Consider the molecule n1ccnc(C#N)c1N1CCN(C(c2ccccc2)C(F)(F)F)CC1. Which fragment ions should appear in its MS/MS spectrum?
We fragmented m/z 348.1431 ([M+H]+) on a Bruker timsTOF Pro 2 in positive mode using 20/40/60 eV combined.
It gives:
Strong (>30%): 109.045,159.043 [C8H6F3+],348.144 [C17H17F3N5+]
Medium (5-30%): 147.067 [C7H7N4+],188.094 [C9H10N5+]
Weak (<5%): 83.030,134.060 [C6H6N4+],139.036 [C8H5F2+],173.083 [C9H9N4+],202.085 [C10H11F3N+]
CCS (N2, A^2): 175.9
